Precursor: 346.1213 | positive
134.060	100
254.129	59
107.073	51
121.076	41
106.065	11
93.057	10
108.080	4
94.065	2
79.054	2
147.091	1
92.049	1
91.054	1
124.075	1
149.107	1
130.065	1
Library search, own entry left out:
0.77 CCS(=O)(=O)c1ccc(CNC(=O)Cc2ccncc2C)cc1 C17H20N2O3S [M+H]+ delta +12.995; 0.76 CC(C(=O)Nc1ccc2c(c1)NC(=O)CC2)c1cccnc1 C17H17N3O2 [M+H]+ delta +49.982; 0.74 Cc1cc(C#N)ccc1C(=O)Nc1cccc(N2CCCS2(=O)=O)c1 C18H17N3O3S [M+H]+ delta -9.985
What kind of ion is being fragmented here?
[M+H]+
Monoisotopic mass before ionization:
345.1147
Formula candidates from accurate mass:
C12H26Cl2N3O2P (+0.2 ppm), C14H23ClF3NOS (-0.2 ppm), C17H19N3O3S (-2.0 ppm), C11H18F3N3O6 (-2.2 ppm), C14H21Cl2N5O (+4.9 ppm); 39 CHNOPSFCl formulas within 5 ppm
Neutral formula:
C17H19N3O3S
Calculated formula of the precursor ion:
C17H20N3O3S+
Main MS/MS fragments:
254.129 C15H16N3O+; 134.060 C8H8NO+; 121.076 C7H9N2+; 107.073 C7H9N+; 106.065 C7H8N+
Which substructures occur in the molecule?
amide, aniline nitrogen, sulfonamide, benzene ring, pyridine
Write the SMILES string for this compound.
Cc1ccc(CC(=O)Nc2cccc(N3CCCS3(=O)=O)c2)cn1
MS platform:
Orbitrap ID-X
Energy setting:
NCE 60
